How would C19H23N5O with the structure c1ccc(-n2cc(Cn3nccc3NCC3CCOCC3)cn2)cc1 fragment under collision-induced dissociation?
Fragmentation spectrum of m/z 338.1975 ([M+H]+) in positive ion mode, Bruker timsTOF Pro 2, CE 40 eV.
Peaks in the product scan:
# strong (>30%)
157.0768 [C10H9N2+]
# medium (5-30%)
130.0656, 128.0498 [C9H6N+]
# weak (<5%)
156.0689 [C10H8N2+], 142.0526 [C9H6N2+], 117.0576, 104.0499, 77.0384 [C6H5+]
Collision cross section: 187.2
